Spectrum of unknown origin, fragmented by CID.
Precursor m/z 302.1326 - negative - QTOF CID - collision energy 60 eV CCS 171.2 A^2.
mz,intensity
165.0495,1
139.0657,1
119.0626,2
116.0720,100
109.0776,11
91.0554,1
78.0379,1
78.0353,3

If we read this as [M-H]-, the neutral should be 302.1326 + 1.0073 = 303.1399 Da.
Taking C13H19F2N3O3 from the 28 candidates at 10 ppm (+1.4 ppm error, RDBE 5).
Main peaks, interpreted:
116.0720 C5H10NO2-, loss of C8H8F2N2O
109.0776 C6H9N2-, loss of C7H9F2NO3
Our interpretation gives 2-{2-[1-(difluoromethyl)-3,5-dimethyl-1H-pyrazol-4-yl]acetamido}-3-methylbutanoic acid (C13H19F2N3O3): Cc1nn(C(F)F)c(C)c1CC(=O)NC(C(=O)O)C(C)C
